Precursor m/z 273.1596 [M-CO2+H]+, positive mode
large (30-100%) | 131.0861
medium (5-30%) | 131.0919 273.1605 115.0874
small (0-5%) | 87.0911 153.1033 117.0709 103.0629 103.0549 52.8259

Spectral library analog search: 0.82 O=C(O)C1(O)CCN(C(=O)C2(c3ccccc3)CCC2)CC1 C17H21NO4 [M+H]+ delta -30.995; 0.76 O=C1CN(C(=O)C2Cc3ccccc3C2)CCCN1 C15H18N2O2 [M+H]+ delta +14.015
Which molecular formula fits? C17H20N2O4
IHD? 9
Propose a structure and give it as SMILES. O=C(O)C(=O)N1CCN(C(=O)C2(c3ccccc3)CCC2)CC1
Which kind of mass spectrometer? Bruker timsTOF Pro 2
Which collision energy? 20 eV
Collision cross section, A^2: 162.9
